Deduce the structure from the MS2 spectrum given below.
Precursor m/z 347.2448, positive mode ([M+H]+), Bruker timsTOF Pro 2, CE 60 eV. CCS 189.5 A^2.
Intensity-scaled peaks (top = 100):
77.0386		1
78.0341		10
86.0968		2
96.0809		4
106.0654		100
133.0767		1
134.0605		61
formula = C19H30N4O2
smiles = c1(CCC(=O)NC2CCN(CC(=O)N(CC)CC)CC2)ccccn1
